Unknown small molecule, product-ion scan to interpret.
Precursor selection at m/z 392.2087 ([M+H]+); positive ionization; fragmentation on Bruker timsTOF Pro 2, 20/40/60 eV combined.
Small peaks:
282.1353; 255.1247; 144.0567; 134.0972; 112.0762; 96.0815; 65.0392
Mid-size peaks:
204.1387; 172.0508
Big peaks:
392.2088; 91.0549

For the [M+H]+ case the neutral comes to 392.2087 - 1.0073 = 391.2014 Da.
Elemental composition C22H25N5O2 (+1.5 ppm, RDBE 13), picked from 64 formulas within 10 ppm.
Working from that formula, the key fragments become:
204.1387 C13H18NO+, loss of C9H8N4O
172.0508 C9H6N3O+, loss of C13H20N2O
134.0972 C9H12N+, loss of C13H14N4O2
112.0762 C6H10NO+, loss of C16H16N4O
91.0549 C7H7+, loss of C15H19N5O2; benzyl/tropylium
Interpreted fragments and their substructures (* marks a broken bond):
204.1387 *C1CCN(Cc2ccccc2)CC1CO
172.0508 *C(=O)c1cccc(-n2cncn2)c1
112.0762 *C1CCN(*)CC1CO
91.0549 *Cc1ccccc1
This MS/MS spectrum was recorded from O=C(NC1CCN(Cc2ccccc2)CC1CO)c1cccc(-n2cncn2)c1, which has the formula C22H25N5O2.
